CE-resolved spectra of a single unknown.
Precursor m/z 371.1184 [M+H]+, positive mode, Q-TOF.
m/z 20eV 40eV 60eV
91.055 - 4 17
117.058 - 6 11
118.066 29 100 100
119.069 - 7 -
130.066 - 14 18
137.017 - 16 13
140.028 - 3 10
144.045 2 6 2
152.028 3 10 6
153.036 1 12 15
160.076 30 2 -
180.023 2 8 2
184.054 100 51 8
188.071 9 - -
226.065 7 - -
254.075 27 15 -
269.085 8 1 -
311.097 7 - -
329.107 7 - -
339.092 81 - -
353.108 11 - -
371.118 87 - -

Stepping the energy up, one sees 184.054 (C7H10N3OS+) lose its lead to 118.066 (C8H8N+).
{"fragments": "353.108 C18H17N4O2S+; 339.092 C17H15N4O2S+; 254.075 C14H12N3S+; 184.054 C7H10N3OS+; 160.076 C10H10NO+; 152.028 C6H6N3S+; 130.066 C9H8N+; 118.066 C8H8N+", "formula": "C18H18N4O3S", "smiles": "COCc1nc(Cc2noc(C3Cc4ccccc4N3C(C)=O)n2)cs1"}
